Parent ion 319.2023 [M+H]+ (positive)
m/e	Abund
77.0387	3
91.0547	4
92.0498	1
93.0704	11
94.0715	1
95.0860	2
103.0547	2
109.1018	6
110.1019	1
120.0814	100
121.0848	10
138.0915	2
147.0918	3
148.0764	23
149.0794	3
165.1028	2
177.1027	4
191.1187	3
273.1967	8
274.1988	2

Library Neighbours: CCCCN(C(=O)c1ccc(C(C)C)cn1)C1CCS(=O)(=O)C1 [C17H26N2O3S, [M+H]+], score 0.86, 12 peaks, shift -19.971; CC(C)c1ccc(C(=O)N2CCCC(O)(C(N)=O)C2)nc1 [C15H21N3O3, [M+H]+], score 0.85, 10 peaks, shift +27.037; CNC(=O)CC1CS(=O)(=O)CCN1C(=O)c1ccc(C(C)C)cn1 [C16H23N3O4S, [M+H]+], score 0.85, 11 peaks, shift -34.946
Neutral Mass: 318.1943
Formula: C18H26N2O3
Smiles: CC(C)c1ccc(C(=O)N2CCCC(C(C)(C)C(=O)O)C2)nc1
Name: 2-methyl-2-{1-[5-(propan-2-yl)pyridine-2-carbonyl]piperidin-3-yl}propanoic acid
Instrument: Bruker timsTOF Pro 2
Collision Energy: 40 eV
Ccs: 178.2
